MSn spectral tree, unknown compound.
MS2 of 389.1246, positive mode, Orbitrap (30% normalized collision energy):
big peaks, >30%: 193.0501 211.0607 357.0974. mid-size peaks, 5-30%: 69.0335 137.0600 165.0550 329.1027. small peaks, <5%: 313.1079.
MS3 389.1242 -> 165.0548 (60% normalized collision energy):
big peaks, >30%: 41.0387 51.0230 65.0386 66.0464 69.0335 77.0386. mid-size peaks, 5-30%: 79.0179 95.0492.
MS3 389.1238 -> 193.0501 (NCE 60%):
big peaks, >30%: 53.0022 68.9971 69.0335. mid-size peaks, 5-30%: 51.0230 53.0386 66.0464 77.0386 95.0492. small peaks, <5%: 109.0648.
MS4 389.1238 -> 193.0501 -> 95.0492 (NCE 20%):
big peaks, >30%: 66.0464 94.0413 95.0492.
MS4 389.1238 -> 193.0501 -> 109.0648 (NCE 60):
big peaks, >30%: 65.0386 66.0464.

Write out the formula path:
C20H21O8+ -(C11H12O5)-> C9H9O3+
C20H21O8+ -(C10H12O4)-> C10H9O4+ -(C3O3)-> C7H9O+
Question: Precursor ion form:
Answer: [M+H]+
Question: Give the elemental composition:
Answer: C20H20O8
Question: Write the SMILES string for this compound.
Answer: CC=Cc1occ(C(=O)c2c(OC)cc(OC)cc2C(=O)OC)c(=O)c1OC
Question: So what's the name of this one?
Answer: 3-O-methylfunicone
